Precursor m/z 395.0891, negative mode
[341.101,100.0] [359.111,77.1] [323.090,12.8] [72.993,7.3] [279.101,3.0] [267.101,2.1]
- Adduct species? [M+Cl]-
- Candidate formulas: C12H17FN6O6 (+0.9 ppm), C13H25ClO9 (+2.7 ppm), C19H20O7 (-3.3 ppm), C17H19F3O5 (+3.4 ppm), C14H17N8O2P (-4.2 ppm); 51 CHNOPSFCl formulas within 5 ppm
- Write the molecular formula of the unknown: C19H20O7
- Can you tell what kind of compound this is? Tetralins
- Which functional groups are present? ketone, phenol, alcohol, benzene ring, epoxide
- Translate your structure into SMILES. CC1CC(=O)C2C(O)(C1)CC(O)C13OC21C(=O)c1cccc(O)c1C3O
- Which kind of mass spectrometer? Orbitrap ID-X
- Which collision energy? NCE 20%
